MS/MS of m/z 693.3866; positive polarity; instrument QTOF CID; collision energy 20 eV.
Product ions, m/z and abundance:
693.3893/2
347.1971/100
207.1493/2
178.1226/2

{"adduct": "[2M+H]+", "formula": "C19H26N2O4", "fragments": "347.1971 C19H27N2O4+", "smiles": "COC(=O)c1cc(CNC(=O)N2CC3CC4CC(C3)CC2C4)oc1C"}
